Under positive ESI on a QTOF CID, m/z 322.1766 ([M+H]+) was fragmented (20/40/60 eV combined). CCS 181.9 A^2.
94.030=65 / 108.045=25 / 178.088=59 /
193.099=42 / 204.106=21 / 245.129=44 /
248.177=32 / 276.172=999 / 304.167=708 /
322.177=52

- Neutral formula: C16H23N3O4
- Annotated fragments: 304.167 C16H22N3O3+, 276.172 C15H22N3O2+, 248.177 C14H22N3O+, 245.129 C14H17N2O2+, 193.099 C10H13N2O2+, 178.088 C10H12NO2+, 94.030 C5H4NO+
- In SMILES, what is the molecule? CC(C)Cc1cc(C(=O)N2CCN(C)C(=O)C2CO)cc(O)n1
